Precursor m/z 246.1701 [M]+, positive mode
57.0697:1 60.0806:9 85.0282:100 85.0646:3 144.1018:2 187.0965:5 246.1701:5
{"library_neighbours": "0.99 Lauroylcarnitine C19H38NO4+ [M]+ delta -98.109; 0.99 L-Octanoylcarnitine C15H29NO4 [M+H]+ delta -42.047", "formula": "C12H24NO4+", "neutral_losses": "C3H9N (trimethylamine) to 187.0965", "diagnostic_ions": "85.0282 = acylcarnitine marker; 60.0806 = protonated trimethylamine", "class": "Lipids and lipid-like molecules > Fatty Acyls > Fatty acid esters", "smiles": "CCCCC(=O)OC(CC(=O)O)C[N+](C)(C)C", "name": "Valerylcarnitine", "instrument": "Orbitrap ID-X", "collision_energy": "NCE 30"}
